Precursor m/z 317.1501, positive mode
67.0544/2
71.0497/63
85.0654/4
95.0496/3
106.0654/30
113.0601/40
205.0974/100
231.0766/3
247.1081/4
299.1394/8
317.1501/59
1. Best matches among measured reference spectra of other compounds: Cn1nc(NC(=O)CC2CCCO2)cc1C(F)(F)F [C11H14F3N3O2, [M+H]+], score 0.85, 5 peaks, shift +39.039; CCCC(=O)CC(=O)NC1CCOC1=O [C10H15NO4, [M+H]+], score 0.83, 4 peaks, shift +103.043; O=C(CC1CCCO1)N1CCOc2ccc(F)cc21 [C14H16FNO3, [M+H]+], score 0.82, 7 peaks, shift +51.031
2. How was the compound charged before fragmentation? [M+H]+
3. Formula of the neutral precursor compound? C17H20N2O4
4. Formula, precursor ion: C17H21N2O4+
5. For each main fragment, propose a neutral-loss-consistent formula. 299.1394 C17H19N2O3+, 205.0974 C11H13N2O2+, 113.0601 C6H9O2+, 106.0654 C7H8N+, 71.0497 C4H7O+
6. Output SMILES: O=C1CC(Cc2ccc(NC(=O)CC3CCCO3)cc2)C(=O)N1
7. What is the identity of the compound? N-{4-[(2,5-dioxopyrrolidin-3-yl)methyl]phenyl}-2-(oxolan-2-yl)acetamide
8. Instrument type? Bruker timsTOF Pro 2
9. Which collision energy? 20 eV
10. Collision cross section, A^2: 174.6
